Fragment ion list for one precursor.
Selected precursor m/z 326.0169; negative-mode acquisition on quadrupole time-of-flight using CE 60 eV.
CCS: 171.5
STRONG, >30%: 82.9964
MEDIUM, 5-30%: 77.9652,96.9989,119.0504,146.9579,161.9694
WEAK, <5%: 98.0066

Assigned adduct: [M-H]-. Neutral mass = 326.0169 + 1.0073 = 327.0242 Da.
Within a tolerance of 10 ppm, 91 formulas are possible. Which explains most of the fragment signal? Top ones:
C12H11FN3O3PS -0.3 ppm, 100%
C10H14FNO6S2 -1.5 ppm, 100%
C7H12F3NO8S +1.8 ppm, 100%
C13H13NO5S2 +2.0 ppm, 100%
C8H8F3N5O4S -2.2 ppm, 100%
Candidate C13H13NO5S2 preferred (+2.0 ppm, RDBE 8); candidates such as C10H14FNO6S2 achieve the same coverage only with more heteroatom kinds.
Going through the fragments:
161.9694 C4H4NO2S2-, loss of C9H8O3
146.9579 C4H3O2S2-, loss of C9H9NO3
119.0504 C8H7O-, loss of C5H5NO4S2
82.9964 C4H3S-, loss of C9H9NO5S
77.9652 NO2S-, loss of C13H12O3S
Give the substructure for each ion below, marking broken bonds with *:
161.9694 *NS(=O)(=O)c1ccsc1
146.9579 *S(=O)(=O)c1ccsc1
119.0504 *C(*)Cc1ccc(O)cc1
82.9964 *c1ccsc1
Record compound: (2R)-3-(4-hydroxyphenyl)-2-(thiophene-3-sulfonamido)propanoic acid [C13H13NO5S2] O=C(O)C(Cc1ccc(O)cc1)NS(=O)(=O)c1ccsc1
